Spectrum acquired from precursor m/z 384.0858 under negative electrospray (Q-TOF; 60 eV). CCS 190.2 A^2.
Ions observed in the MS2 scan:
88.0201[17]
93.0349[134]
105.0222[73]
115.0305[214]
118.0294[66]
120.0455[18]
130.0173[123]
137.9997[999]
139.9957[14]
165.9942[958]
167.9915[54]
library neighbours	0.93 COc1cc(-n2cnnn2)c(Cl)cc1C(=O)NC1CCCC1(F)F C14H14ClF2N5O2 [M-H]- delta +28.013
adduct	[M-H]-
formula	C18H16ClN5O3
precursor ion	C18H15ClN5O3-
fragments	118.0294 C7H4NO-, 93.0349 C6H5O-
rdbe	13
smiles	COc1cc(-n2cnnn2)c(Cl)cc1C(=O)NC1CCOc2ccccc21
